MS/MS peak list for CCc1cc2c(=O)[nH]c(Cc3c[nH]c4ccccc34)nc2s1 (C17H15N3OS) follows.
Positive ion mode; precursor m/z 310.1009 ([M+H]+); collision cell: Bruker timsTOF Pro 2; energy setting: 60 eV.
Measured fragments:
strong (>30%): 166.033 151.009 130.066 [C9H8N+]
medium (5-30%): 178.020 [C8H6N2OS+] 168.029 163.033 [C8H7N2S+] 150.038 138.037 123.014 111.027 110.019 110.006 109.011 103.054 96.003 77.038 [C6H5+]
weak (<5%): 164.016 [C8H6NOS+] 138.002 128.050 [C9H6N+] 117.058 [C8H7N+]
